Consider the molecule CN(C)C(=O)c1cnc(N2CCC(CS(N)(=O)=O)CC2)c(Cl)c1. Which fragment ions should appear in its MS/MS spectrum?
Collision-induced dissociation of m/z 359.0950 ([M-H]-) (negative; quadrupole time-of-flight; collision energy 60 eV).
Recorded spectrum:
61.970  4 [NOS-], 63.962  8 [O2S-], 78.974  40 [HNO2S-], 79.981  100 [H2NO2S-], 90.022  2, 118.017  7, 162.069  4
